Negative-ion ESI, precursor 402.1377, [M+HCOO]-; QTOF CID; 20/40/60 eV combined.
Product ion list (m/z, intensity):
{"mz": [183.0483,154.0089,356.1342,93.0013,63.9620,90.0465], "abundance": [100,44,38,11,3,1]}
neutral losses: CH2O2 (formic acid from the adduct) to 356.1342
formula: C20H23NO3S
smiles: CCS(=O)(=O)c1cccc(CC(=O)NCc2ccc(C3CC3)cc2)c1
